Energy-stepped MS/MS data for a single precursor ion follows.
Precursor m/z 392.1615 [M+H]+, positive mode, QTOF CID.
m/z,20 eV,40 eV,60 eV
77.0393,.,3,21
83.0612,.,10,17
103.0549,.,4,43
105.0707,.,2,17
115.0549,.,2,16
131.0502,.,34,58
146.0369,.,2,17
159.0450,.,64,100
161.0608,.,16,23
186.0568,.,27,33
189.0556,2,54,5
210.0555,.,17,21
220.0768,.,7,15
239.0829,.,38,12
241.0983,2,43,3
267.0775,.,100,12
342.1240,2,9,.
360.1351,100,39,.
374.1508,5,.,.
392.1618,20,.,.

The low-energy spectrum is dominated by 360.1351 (C21H18N3O3+), the high-energy spectrum by 159.0450 (C10H7O2+).
What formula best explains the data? C22H21N3O4
Structure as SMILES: COCc1c(C(=O)Nc2c(C)n(C)n(-c3ccccc3)c2=O)oc2ccccc12
Annotated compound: N-(1,5-dimethyl-3-oxo-2-phenyl-2,3-dihydro-1H-pyrazol-4-yl)-3-(methoxymethyl)-1-benzofuran-2-carboxamide
